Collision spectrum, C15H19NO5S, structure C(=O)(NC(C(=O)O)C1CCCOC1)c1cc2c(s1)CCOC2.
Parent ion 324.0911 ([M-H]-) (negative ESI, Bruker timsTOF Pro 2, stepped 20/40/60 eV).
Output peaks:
strong (>30%): 139.022 [C7H7OS-] 109.012 [C6H5S-] 324.092 [C15H18NO5S-]
medium (5-30%): 280.101 [C14H18NO3S-]
